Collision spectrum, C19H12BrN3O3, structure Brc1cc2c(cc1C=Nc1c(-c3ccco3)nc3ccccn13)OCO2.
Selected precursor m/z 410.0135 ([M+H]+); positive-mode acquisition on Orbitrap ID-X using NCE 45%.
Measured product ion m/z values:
# ++, 5 to 30%
410.013, 156.068, 157.076, 185.071, 330.087, 155.060, 96.044, 171.055, 301.084, 331.095, 303.100, 91.054, 225.066
# +++, over 30%
184.063, 302.092, 212.954
